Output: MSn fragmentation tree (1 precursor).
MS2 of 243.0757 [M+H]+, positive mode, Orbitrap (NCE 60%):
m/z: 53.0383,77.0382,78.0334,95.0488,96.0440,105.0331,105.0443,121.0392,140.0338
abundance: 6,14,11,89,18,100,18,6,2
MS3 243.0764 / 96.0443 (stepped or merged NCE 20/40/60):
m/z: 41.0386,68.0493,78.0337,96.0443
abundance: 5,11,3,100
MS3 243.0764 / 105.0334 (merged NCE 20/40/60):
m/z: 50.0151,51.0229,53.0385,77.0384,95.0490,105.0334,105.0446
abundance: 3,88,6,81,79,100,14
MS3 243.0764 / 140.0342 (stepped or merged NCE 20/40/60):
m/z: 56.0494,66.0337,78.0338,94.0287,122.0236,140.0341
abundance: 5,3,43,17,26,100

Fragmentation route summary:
C13H11N2O3+, minus C8H5NO2 gives C5H6NO+
C13H11N2O3+, minus C6H6N2O2 gives C7H5O+
Question: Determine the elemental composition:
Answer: C13H10N2O3
Question: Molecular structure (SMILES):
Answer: O=C(Nc1cnccc1C(=O)O)c1ccccc1
